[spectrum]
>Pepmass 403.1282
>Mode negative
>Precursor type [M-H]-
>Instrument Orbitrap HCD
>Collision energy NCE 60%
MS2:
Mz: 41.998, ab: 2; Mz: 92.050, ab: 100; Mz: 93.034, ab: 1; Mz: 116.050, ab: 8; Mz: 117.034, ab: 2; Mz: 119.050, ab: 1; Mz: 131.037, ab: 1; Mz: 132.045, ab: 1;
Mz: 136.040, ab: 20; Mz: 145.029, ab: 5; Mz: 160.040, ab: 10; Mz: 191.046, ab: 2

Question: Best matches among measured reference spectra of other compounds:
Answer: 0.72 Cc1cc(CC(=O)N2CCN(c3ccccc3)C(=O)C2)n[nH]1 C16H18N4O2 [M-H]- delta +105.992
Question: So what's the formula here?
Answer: C23H20N2O5
Question: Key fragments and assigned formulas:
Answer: 160.040 C9H6NO2-, 145.029 C9H5O2-, 136.040 C7H6NO2-, 116.050 C8H6N-, 92.050 C6H6N-
Question: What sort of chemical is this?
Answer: Amino acids, peptides, and analogues
Question: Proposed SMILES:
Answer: O=C(O)c1ccc(NC(=O)C(Cc2ccc(O)cc2)NC(=O)c2ccccc2)cc1
Question: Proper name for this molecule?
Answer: bentiromide
